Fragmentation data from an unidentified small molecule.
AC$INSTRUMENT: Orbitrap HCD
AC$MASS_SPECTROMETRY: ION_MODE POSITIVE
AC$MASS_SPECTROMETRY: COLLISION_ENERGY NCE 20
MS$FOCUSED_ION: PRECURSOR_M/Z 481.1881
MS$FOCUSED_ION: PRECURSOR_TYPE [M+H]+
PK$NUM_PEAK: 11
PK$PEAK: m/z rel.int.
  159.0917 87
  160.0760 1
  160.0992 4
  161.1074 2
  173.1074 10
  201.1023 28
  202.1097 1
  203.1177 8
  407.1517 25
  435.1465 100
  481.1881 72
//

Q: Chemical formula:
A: C25H25FN4O5
Q: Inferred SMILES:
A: CCOC(=O)c1nn(-c2ccc(F)cc2)c(=O)cc1OCC(=O)N1CCN(c2ccccc2)CC1
